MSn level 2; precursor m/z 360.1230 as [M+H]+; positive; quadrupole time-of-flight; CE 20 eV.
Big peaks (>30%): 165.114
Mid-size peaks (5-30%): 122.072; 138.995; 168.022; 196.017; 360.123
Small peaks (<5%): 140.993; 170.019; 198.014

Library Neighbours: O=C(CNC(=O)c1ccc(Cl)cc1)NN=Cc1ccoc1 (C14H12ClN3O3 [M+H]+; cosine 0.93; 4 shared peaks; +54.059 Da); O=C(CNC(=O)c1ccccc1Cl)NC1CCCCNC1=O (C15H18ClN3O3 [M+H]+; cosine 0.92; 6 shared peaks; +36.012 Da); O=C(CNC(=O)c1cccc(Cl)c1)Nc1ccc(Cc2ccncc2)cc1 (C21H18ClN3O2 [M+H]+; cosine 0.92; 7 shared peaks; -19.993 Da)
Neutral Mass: 359.1149
Candidate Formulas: C17H18ClN5O2 (+2.3 ppm), C15H14F5N5 (-3.4 ppm), C9H22ClN7O4S (+4.1 ppm), C11H23Cl2N5O4 (+8.4 ppm); 89 CHNOPSFCl formulas within 10 ppm
Formula: C17H18ClN5O2
Fragments: 196.017 C9H7ClNO2+, 168.022 C8H7ClNO+, 165.114 C8H13N4+, 138.995 C7H4ClO+, 122.072 C6H8N3+
Smiles: C1CN(C(=O)CNC(=O)c2ccccc2Cl)CCN1c1ncccn1
